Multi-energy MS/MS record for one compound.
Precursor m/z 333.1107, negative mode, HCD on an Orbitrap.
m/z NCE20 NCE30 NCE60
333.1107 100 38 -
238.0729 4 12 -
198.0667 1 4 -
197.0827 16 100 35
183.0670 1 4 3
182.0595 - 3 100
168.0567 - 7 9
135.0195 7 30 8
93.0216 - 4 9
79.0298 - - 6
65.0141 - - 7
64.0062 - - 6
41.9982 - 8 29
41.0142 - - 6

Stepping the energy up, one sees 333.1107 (C17H13N6O2-) lose its lead to 182.0595 (C10H6N4-).
{"adduct": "[M-H]-", "fragments": "238.0729 C12H8N5O-, 197.0827 C11H9N4-, 182.0595 C10H6N4-, 135.0195 C6H3N2O2-, 41.9982 CNO-", "formula": "C17H14N6O2", "smiles": "Cn1nc(-c2ccccc2)c2c(NC(=O)c3cncc(O)c3)[nH]nc21"}
